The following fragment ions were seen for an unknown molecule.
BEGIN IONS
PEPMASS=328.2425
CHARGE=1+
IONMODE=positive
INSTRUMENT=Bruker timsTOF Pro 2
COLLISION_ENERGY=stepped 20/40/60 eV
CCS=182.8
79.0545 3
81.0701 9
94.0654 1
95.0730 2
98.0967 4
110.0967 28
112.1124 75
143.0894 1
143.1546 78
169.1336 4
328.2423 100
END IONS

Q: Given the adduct [M+H]+, what is the neutral mass? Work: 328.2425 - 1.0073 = 327.2352 Da.
formula_candidates=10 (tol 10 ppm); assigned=C17H33N3OS; error=+2.4 ppm; rdbe=3
Fragment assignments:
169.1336 C9H17N2O+, loss of C8H17NS
143.1546 C8H19N2+, loss of C9H15NOS
112.1124 C7H14N+, loss of C10H20N2OS
110.0967 C7H12N+, loss of C10H22N2OS
98.0967 C6H12N+, loss of C11H22N2OS
81.0701 C6H9+, loss of C11H25N3OS
Bond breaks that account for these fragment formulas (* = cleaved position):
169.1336 *C(=O)N(C)CC1CCCN(C)C1
143.1546 *N(C)CC1CCCN(C)C1
112.1124 *CC1CCCN(C)C1
110.0967 *CC1CCCN(C)C1
We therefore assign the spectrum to CCSC1CCCC(NC(=O)N(C)CC2CCCN(C)C2)C1, a compound of formula C17H33N3OS.
